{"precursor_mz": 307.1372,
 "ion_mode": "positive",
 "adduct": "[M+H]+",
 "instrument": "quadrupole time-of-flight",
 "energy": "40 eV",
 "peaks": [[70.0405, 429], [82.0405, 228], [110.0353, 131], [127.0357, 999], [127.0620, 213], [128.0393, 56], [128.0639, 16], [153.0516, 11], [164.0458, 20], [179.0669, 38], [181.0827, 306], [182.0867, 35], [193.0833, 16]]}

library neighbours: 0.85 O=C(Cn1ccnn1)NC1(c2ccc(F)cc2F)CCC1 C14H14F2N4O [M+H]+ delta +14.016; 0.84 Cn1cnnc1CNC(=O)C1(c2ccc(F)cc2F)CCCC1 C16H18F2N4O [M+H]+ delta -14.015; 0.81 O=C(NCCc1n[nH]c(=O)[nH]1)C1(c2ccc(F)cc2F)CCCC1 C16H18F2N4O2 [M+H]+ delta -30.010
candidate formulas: C15H16F2N4O (+2.3 ppm), C15H24F2S2 (+3.8 ppm), C14H26O3S2 (-7.9 ppm); 33 CHNOPSFCl formulas within 10 ppm
formula: C15H16F2N4O
fragments: 181.0827 C11H11F2+; 127.0620 C4H7N4O+; 127.0357 C7H5F2+; 82.0405 C3H4N3+; 70.0405 C2H4N3+
rdbe: 9
smiles: O=C(Cn1ccnn1)NC1(c2ccc(F)cc2F)CCCC1
